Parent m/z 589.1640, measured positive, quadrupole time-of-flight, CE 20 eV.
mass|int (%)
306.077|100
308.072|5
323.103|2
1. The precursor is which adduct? [2M+Na]+
2. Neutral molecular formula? C13H17NO4S
3. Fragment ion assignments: 306.077 C13H17NNaO4S+
